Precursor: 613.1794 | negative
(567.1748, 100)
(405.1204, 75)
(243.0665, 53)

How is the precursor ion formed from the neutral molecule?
[M+HCOO]-
Formulas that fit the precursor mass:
C23H33ClN8O3S2 (+1.1 ppm), C22H33N8O4PS2 (+1.4 ppm), C24H25F5N8OS (+3.5 ppm), C26H32O14 (+3.5 ppm), C23H27ClF6N6O2 (+4.2 ppm); 334 CHNOPSFCl formulas within 5 ppm
Formula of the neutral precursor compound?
C26H32O14
For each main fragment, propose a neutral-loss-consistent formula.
567.1748 C26H31O14-, 405.1204 C20H21O9-, 243.0665 C14H11O4-
What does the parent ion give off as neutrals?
CH2O2 (formic acid from the adduct) to 567.1748
Compound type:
Stilbene glycosides
Biosynthesis-based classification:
Shikimates and Phenylpropanoids > Stilbenoids
Give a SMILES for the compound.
OCC1OC(Oc2cc(O)cc(C=Cc3ccc(OC4OC(CO)C(O)C(O)C4O)cc3O)c2)C(O)C(O)C1O
Can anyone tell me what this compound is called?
Mulberroside A
Taxonomic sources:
Morus alba, Morus nigra, Morus lhou
Instrument:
Orbitrap ID-X
Collision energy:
NCE 20
